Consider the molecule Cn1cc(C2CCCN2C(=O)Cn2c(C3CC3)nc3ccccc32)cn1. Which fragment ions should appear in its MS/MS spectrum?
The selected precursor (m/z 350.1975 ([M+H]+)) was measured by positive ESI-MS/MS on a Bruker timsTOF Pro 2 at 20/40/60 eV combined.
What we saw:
m/z       I(rel)
350.1987  100
159.0920  17
171.0920  17
157.0763  15
95.0610   11
137.1077  8
156.0686  5
135.0921  4
199.0868  4
192.1137  2
70.0658   2
CCS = 185.2
